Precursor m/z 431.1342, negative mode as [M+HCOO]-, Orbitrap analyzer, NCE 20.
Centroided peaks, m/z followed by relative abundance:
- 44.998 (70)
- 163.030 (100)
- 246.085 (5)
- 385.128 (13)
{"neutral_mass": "386.1366", "formula": "C17H18F4N4O2", "rdbe": "9", "smiles": "O=C(NCC(F)(F)F)C1CCN(Cc2noc(-c3ccc(F)cc3)n2)CC1"}
